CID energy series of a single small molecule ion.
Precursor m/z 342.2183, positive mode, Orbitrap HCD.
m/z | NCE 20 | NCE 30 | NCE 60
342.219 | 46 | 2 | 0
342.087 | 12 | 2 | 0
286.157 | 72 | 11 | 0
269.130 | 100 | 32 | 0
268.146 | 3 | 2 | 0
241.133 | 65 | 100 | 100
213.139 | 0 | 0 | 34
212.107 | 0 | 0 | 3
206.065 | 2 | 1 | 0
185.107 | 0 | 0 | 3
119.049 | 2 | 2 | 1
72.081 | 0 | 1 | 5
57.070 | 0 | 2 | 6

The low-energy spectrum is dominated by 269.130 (C16H17N2O2+), the high-energy spectrum by 241.133 (C15H17N2O+).
Anyone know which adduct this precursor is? [M+H]+
Peak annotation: 286.157 C16H20N3O2+; 269.130 C16H17N2O2+; 241.133 C15H17N2O+; 213.139 C14H17N2+
What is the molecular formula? C20H27N3O2
Best-matching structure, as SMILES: Cc1cc2c(cc1C)N(CC(=O)NC(C)(C)C)C(=O)C1CCCC1=N2
